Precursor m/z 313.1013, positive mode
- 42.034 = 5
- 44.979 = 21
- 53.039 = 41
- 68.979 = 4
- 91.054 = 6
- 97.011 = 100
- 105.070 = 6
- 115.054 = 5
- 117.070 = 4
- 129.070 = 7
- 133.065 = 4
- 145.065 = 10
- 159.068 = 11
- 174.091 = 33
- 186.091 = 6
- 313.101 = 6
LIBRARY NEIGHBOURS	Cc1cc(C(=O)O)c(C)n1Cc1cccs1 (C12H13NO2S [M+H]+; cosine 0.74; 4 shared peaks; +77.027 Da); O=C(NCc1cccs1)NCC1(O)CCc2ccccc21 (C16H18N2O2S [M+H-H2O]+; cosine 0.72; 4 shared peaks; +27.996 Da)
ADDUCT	[M+H-H2O]+
CANDIDATE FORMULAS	C7H14ClF3N10 (+0.7 ppm), C9H20ClFN6O2S (+1.5 ppm), C8H20FN6O3PS (+2.0 ppm), C17H18N2O3S (+2.3 ppm), C13H22F3O2PS (+4.7 ppm); 35 CHNOPSFCl formulas within 5 ppm
FORMULA	C17H18N2O3S
FRAGMENTS	174.091 C11H12NO+; 159.068 C10H9NO+; 97.011 C5H5S+
SMILES	CC(O)(CNC(=O)NCc1cccs1)c1cc2ccccc2o1
INSTRUMENT	Orbitrap ID-X, MSn scans merged into one pseudo-MS2
COLLISION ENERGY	stepped or merged NCE 15/20/40/60
